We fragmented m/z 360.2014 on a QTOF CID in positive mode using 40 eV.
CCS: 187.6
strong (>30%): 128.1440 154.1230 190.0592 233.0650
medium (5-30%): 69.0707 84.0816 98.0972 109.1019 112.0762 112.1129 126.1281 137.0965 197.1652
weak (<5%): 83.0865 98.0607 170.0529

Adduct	[M+H]+
Candidate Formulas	C16H24F3N5O (+2.3 ppm), C16H27F2N5S (-3.9 ppm), C11H27F2N7O2S (+7.3 ppm), C16H30ClN5S (+8.6 ppm); 41 CHNOPSFCl formulas within 10 ppm
Formula	C16H24F3N5O
Fragments	233.0650 C8H8F3N4O+; 190.0592 C7H7F3N3+; 154.1230 C9H16NO+
Smiles	CC1(C)CCCN(C(=O)NCCNc2nccc(C(F)(F)F)n2)CC1
